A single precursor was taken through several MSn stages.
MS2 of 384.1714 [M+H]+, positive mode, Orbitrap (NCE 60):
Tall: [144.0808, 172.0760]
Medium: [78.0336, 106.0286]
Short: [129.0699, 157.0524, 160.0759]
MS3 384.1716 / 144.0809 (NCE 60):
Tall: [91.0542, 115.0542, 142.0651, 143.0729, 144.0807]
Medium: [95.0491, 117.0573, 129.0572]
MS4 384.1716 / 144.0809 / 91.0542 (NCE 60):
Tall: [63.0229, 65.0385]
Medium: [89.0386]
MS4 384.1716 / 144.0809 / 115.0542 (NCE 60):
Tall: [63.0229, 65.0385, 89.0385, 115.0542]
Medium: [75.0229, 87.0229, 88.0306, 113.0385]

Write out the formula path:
C24H22N3O2+, minus C14H12N2O2 gives C10H10N+, minus C3H3N gives C7H7+
C24H22N3O2+, minus C14H12N2O2 gives C10H10N+, minus CH3N gives C9H7+
Candidate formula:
C24H21N3O2
Give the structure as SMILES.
Cc1ccccc1N(Cc1cc2cccc(C)c2[nH]c1=O)C(=O)c1cccnc1
